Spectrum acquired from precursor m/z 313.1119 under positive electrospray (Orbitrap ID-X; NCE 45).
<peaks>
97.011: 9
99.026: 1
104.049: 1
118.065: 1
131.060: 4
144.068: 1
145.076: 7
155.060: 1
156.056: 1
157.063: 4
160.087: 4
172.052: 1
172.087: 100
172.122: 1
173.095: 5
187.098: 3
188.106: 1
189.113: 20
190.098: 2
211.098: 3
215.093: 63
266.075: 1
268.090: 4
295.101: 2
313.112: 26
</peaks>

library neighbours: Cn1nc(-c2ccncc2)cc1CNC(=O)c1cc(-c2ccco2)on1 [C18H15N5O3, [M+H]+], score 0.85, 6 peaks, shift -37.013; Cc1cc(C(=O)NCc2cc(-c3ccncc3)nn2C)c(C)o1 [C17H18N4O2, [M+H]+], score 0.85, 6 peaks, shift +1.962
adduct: [M+H]+
candidate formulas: C16H16N4OS (+0.5 ppm), C8H18ClFN8S (-0.5 ppm), C10H19Cl2FN6 (+4.5 ppm), C14H21N2O2PS (-4.8 ppm); 24 CHNOPSFCl formulas within 5 ppm
formula: C16H16N4OS
smiles: n1cc(-c2cncc(CNC(=O)Cc3ccsc3)c2)cn1C
